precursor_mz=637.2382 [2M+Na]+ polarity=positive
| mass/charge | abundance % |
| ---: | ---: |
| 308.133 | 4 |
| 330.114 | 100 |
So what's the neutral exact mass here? 307.1242
Which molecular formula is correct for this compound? C16H21NO3S
Give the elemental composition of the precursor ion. C32H42N2NaO6S2+
Annotate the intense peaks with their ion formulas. 330.114 C16H21NNaO3S+
From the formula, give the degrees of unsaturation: 7
Which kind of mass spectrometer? Bruker timsTOF Pro 2
Energy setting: 20 eV
Collision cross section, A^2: 235.2
